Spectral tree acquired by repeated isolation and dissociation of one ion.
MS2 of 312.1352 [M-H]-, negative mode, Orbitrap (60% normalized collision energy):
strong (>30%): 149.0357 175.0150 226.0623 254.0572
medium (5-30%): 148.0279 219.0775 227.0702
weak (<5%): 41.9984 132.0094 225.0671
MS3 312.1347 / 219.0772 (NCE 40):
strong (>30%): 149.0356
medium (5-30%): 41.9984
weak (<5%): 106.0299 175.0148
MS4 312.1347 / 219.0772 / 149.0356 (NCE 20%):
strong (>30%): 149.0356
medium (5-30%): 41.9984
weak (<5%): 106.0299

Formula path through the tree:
C17H18N3O3-, minus C6H7N gives C11H11N2O3-
{"formula": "C17H19N3O3", "smiles": "c1ncccc1C(=O)Nc1ccc(NC(=O)C(C)C)c(OC)c1"}
